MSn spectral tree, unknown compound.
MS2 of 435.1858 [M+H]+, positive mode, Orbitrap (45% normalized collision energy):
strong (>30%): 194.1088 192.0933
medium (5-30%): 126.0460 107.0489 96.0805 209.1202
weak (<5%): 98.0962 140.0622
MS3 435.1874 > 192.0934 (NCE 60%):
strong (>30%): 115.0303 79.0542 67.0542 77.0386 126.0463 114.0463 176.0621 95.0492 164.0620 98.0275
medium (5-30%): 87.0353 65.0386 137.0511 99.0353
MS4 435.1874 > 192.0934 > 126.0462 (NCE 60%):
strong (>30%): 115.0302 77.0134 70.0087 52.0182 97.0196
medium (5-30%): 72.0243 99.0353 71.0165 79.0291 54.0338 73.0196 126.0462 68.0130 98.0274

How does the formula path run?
C21H28FN4O3S+ -(C11H17NO3S)-> C10H11FN3+ -(C5H6)-> C5H5FN3+
Question: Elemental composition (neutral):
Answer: C21H27FN4O3S
Question: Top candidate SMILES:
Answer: N1(c2ncc(F)cn2)CCC(CNC(=O)Cc2ccc(S(=O)(=O)C(C)C)cc2)CC1
